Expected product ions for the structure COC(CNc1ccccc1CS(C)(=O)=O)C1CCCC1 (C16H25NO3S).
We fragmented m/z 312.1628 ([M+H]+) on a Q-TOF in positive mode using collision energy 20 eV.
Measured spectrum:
m/z Intensität Zuordnung
95.086 4 C7H11+
106.066 4 C7H8N+
118.066 13 C8H8N+
120.081 3 C8H10N+
198.059 32 C9H12NO2S+
200.144 100 C14H18N+
202.156 3
232.170 38 C15H22NO+
280.137 50 C15H22NO2S+
312.163 16 C16H26NO3S+
